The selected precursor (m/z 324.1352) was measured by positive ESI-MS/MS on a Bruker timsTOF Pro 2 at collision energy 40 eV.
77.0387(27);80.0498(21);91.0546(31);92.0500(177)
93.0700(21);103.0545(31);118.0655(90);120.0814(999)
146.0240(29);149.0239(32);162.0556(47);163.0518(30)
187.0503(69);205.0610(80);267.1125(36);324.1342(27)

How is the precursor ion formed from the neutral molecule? [M+H]+. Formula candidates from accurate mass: C18H17N3O3 (+2.9 ppm), C12H19F2N3O5 (-4.2 ppm), C14H21F3NO2P (+5.3 ppm), C13H23F2N3S2 (-6.9 ppm), C11H14FN9O2 (+7.7 ppm); 42 CHNOPSFCl formulas within 10 ppm. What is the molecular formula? C18H17N3O3. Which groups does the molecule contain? ester; benzene ring; pyridine. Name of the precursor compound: 3-(pyridin-4-yl)propyl 4-(5-methyl-1,3,4-oxadiazol-2-yl)benzoate. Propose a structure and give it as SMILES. Cc1nnc(-c2ccc(C(=O)OCCCc3ccncc3)cc2)o1.
